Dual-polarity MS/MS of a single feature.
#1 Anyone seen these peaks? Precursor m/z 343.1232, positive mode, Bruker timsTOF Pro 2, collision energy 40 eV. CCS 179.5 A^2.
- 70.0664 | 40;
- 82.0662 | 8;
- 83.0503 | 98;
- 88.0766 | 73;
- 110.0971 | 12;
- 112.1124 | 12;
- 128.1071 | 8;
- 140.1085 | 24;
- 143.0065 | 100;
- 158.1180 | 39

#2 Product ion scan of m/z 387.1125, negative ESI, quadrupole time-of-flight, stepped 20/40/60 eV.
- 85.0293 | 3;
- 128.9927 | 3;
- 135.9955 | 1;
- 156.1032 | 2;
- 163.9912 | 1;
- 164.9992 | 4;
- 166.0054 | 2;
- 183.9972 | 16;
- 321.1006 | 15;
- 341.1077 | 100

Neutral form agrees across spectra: 342.1159 from 343.1232 as [M+H]+, 342.1143 from 387.1125 as [M+HCOO]-.
Q: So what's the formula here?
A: C16H20ClFN2O3
Q: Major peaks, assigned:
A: from the [M+HCOO]- precursor, 341.1077 C16H19ClFN2O3-; 321.1006 C16H18ClN2O3-; 183.9972 C8H4ClFNO-; 85.0293 C4H5O2-
Q: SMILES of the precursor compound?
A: CC1CN(C(=O)NCc2ccc(Cl)cc2F)CC2(CCOC2)O1
